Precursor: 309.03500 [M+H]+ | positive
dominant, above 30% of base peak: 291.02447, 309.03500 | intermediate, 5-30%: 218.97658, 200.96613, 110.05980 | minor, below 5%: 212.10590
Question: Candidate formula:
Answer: C12H13BrN4O
Question: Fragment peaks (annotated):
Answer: 291.02447 C12H12BrN4+; 200.96613 C6H6BrN2O+
Question: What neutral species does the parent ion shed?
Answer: H2O (water) to 291.02447
Question: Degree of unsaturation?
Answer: 8
Question: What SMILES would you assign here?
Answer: C(=O)(NCc1ccccn1)c1nn(C)c(C)c1Br
Question: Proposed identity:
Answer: 4-bromo-1,5-dimethyl-N-(2-pyridinylmethyl)-1H-pyrazole-3-carboxamide
Question: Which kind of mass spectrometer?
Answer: Orbitrap ID-X
Question: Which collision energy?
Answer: NCE 20%
